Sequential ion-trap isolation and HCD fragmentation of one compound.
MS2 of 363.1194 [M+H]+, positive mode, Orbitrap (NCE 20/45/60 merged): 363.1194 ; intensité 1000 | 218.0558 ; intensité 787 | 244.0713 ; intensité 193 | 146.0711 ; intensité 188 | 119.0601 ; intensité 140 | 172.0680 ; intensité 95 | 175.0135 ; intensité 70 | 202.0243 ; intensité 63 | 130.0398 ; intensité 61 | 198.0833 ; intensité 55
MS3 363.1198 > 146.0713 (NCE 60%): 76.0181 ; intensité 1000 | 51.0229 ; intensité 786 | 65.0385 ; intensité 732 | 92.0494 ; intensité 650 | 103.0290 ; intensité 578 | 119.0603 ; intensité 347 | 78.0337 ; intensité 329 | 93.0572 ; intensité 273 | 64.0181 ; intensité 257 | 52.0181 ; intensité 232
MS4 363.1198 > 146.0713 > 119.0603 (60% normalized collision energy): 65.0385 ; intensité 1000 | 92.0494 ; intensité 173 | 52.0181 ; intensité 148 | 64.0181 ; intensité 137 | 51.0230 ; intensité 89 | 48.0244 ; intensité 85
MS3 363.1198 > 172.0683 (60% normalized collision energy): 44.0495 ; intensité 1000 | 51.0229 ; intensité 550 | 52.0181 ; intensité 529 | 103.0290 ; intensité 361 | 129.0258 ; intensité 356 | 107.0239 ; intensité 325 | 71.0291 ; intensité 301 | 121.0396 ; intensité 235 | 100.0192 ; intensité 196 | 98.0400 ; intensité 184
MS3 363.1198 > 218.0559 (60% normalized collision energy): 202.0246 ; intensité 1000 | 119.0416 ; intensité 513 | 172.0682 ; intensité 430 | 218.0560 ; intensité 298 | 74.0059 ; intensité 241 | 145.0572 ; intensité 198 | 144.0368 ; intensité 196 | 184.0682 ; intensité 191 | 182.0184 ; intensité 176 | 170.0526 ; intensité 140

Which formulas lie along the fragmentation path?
C16H17F2N6S+ -(C8H9F2N3S)-> C8H8N3+ -(CHN)-> C7H7N2+
C16H17F2N6S+ -(C9H9N3S)-> C7H8F2N3+
C16H17F2N6S+ -(C8H7N3)-> C8H10F2N3S+
1. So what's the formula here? C16H16F2N6S
2. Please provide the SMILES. C1CN(c2ccc(C#N)nc2)CCN1c1cc(C(F)F)nc(SC)n1
